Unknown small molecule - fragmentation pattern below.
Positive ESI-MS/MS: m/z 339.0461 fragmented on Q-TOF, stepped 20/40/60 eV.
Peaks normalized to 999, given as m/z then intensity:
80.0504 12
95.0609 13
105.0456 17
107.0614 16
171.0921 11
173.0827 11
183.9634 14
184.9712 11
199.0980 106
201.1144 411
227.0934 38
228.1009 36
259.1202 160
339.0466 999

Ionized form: [M+H]+
Peak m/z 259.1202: C13H15N4O2+
Which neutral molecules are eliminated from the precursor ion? BrH (hydrogen bromide) to 259.1202
Elemental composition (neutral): C13H15BrN4O2
rdbe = 8
What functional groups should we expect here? ester, methoxy, aryl bromide
Please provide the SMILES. COC(=O)C1CCc2nnc(-c3cc(Br)cn3C)n2C1
